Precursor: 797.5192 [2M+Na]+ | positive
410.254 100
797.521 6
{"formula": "C21H33N5O2", "instrument": "Bruker timsTOF Pro 2", "collision_energy": "20 eV", "ccs": "285.4"}
